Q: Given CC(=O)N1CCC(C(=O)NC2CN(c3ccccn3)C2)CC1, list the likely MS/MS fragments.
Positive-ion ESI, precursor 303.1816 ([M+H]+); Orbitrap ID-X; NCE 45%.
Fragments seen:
Dominant: m/z 107.0602	133.0759
Intermediate: m/z 84.0806	95.0602	112.0755	150.1025	151.0865	303.1818
